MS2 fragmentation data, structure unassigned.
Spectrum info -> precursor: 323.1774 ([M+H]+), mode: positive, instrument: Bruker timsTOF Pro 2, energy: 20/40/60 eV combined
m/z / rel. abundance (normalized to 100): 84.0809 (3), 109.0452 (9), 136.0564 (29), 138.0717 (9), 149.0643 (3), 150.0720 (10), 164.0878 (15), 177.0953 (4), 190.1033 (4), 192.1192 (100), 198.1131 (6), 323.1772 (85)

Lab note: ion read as [M+H]+, so M = 323.1774 - 1.0073 = 322.1701 Da.
At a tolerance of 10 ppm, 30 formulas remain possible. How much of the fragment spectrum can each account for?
C17H23FN2O3 +2.6 ppm, 100%
C17H26N2O2S -4.3 ppm, 68%
C15H20F2N6 -5.1 ppm, 97%
C10H20F2N8O2 +7.4 ppm, 69%
C12H26N4O4S +8.2 ppm, 71%
Fragment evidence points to C17H23FN2O3; deviation +2.6 ppm, 7 rings plus double bonds.
Main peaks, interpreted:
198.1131 C10H16NO3+, loss of C7H8FN
192.1192 C12H15FN+, loss of C5H9NO3
164.0878 C10H11FN+, loss of C7H13NO3
150.0720 C9H9FN+, loss of C8H15NO3
138.0717 C8H9FN+, loss of C9H15NO3
136.0564 C8H7FN+, loss of C9H17NO3
109.0452 C7H6F+, loss of C10H18N2O3; fluorobenzyl
Each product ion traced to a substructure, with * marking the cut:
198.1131 *CCCC(C*)NC(=O)C1COCCO1
192.1192 *C1CCCN(c2cc(C)ccc2F)C1
109.0452 *c1cc(C)ccc1F
The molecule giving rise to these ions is Cc1ccc(F)c(N2CCCC(NC(=O)C3COCCO3)C2)c1 (C17H23FN2O3).
